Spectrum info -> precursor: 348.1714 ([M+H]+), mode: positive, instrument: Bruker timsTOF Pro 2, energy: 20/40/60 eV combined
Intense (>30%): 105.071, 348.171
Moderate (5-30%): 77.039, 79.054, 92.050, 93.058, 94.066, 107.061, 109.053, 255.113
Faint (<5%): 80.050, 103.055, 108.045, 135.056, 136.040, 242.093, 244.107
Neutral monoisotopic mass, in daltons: 347.1634
Candidate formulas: C13H23ClFN7O (+1.3 ppm), C21H21N3O2 (+2.2 ppm), C13H28ClF2N3OS (+9.1 ppm), C14H28ClF2NO4 (-9.7 ppm); 52 CHNOPSFCl formulas within 10 ppm
Based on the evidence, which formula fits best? C21H21N3O2
Can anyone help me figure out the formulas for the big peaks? 109.053 C6H7NO+; 105.071 C8H9+; 94.066 C6H8N+
Assigned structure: Cc1ccccc1CN(Cc1cccnc1)C(=O)c1ccn(C)c(=O)c1
